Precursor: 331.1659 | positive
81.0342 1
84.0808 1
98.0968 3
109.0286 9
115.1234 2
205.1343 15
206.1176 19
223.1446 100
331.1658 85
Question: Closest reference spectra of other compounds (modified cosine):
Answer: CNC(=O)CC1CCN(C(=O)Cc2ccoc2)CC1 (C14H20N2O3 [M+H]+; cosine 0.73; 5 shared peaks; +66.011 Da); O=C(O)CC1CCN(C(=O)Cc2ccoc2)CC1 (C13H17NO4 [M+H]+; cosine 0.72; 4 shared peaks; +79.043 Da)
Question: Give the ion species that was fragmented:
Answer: [M+H]+
Question: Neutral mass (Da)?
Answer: 330.1580
Question: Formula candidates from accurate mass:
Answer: C18H22N2O4 (+2.0 ppm), C17H27ClO4 (-3.5 ppm), C13H20F2N6O2 (-9.0 ppm); 47 CHNOPSFCl formulas within 10 ppm
Question: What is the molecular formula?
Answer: C18H22N2O4
Question: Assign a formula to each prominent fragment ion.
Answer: 223.1446 C12H19N2O2+, 206.1176 C12H16NO2+, 205.1343 C12H17N2O+, 109.0286 C6H5O2+, 98.0968 C6H12N+
Question: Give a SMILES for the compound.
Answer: O=C(Cc1ccoc1)NCC1CCCN(C(=O)Cc2ccoc2)C1
Question: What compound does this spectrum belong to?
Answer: 2-(furan-3-yl)-N-{[(3S)-1-[2-(furan-3-yl)acetyl]piperidin-3-yl]methyl}acetamide
Question: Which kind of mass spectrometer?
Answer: Bruker timsTOF Pro 2
Question: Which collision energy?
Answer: 20 eV
Question: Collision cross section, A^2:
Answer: 178.7
